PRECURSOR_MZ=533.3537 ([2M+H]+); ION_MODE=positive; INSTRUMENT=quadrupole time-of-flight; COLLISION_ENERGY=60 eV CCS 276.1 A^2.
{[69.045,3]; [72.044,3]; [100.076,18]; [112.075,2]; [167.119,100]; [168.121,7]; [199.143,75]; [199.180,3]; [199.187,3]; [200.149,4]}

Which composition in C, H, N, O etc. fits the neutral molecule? C13H22N4O2. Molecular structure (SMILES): COC1CC(c2ncc[nH]2)N(CCC(=O)N(C)C)C1.
